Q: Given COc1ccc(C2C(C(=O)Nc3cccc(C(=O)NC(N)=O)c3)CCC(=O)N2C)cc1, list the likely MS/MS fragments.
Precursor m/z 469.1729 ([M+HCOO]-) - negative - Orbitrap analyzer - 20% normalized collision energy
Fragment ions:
dominant [>30%] | 423.1677 [C22H23N4O5-] / 380.1615 [C21H22N3O4-]
intermediate [5-30%] | 406.1411 [C22H20N3O5-]
